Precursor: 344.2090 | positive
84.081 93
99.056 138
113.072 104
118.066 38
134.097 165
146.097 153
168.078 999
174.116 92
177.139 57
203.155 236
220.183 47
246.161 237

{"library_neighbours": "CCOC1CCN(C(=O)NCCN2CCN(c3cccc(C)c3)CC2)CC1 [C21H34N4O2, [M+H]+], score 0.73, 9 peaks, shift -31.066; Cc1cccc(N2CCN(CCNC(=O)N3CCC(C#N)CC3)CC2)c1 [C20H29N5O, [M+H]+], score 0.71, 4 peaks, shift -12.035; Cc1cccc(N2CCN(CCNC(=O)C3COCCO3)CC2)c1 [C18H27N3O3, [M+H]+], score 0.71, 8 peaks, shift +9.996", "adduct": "[M+H]+", "candidate_formulas": "C15H26FN5O3 (-0.7 ppm), C18H25N5O2 (+2.6 ppm), C23H25N3 (-9.1 ppm); 28 CHNOPSFCl formulas within 10 ppm", "formula": "C18H25N5O2", "fragments": "246.161 C14H20N3O+, 203.155 C13H19N2+, 168.078 C7H10N3O2+", "smiles": "c1cc(CNC(=O)NCCN2CCN(c3cccc(C)c3)CC2)no1", "name": "1-{2-[4-(3-methylphenyl)piperazin-1-yl]ethyl}-3-[(1,2-oxazol-3-yl)methyl]urea", "instrument": "Bruker timsTOF Pro 2", "collision_energy": "40 eV", "ccs": "187.1"}
